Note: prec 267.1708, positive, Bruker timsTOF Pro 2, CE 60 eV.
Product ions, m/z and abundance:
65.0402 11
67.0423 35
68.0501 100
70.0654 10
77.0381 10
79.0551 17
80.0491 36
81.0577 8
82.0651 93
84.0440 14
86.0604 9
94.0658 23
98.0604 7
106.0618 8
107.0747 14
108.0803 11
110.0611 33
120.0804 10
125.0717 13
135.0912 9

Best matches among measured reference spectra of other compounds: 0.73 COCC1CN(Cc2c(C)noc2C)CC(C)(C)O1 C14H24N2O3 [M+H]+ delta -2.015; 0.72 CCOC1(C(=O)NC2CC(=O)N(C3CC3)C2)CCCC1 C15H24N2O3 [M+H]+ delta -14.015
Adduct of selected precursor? [M+H]+
Mass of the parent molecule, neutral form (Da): 266.1630
Which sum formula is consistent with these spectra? C14H22N2O3
Can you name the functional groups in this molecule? amide
What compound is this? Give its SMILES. Cc1noc(C)c1CN(C)C(=O)C(C)OCC1CC1
